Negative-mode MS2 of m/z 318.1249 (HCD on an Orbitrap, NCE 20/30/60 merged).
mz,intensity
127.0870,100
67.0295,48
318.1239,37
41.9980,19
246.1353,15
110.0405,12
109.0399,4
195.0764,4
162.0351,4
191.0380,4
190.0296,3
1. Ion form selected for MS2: [M-H]-
2. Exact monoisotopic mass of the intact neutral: 319.1332
3. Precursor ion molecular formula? C16H17FN3O3-
4. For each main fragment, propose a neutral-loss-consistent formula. 195.0764 C9H11N2O3-; 127.0870 C6H11N2O-; 110.0405 C6H5FN-; 109.0399 C5H5N2O-; 67.0295 C3H3N2-; 41.9980 CNO-
5. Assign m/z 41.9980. CNO-
6. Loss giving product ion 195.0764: C7H6FN
7. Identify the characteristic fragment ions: 41.9980 = cyanate
8. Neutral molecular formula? C16H18FN3O3
9. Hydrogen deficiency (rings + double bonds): 9
10. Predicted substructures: amide, imide, tertiary amine, benzene ring, piperidine, aryl fluoride
11. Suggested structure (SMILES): NC(=O)C1CCN(C2CC(=O)N(c3cccc(F)c3)C2=O)CC1
